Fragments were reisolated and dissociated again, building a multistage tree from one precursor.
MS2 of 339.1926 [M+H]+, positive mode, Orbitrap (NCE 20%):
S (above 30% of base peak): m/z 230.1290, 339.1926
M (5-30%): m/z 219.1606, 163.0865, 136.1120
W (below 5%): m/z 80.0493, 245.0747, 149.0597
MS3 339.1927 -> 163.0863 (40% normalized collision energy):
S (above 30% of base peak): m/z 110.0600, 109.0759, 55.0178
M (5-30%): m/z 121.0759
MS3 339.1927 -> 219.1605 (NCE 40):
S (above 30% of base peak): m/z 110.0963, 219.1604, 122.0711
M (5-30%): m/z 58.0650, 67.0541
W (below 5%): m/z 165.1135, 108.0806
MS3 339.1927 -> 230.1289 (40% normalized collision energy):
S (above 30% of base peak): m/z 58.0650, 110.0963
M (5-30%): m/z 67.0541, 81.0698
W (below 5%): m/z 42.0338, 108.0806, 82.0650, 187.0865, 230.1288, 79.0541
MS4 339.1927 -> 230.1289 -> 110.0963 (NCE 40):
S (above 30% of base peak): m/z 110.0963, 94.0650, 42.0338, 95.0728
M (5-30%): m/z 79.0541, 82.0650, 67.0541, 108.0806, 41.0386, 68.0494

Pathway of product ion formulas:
C18H23N6O+ -(C9H12N4)-> C9H11N2O+
C18H23N6O+ -(C6H4N2O)-> C12H19N4+
C18H23N6O+ -(C5H7N3)-> C13H16N3O+ -(C6H4N2O)-> C7H12N+
FORMULA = C18H22N6O
SMILES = C1C(COc2cc(C#N)ccn2)CCCN1Cc1nnc2n1CCC2
